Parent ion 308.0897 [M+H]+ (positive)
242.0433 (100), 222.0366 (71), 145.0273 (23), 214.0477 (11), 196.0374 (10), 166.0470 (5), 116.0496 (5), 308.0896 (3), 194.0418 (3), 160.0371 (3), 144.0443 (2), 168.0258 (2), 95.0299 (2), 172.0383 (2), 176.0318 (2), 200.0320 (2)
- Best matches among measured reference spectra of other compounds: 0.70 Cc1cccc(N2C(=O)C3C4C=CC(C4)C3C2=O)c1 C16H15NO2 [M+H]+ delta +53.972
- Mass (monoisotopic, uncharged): 307.0820
- Based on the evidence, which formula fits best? C16H12F3NO2
- Can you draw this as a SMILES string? O=C1C2C3C=CC(C3)C2C(=O)N1c1cccc(C(F)(F)F)c1
- Instrument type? Bruker timsTOF Pro 2
- Which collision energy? stepped 20/40/60 eV
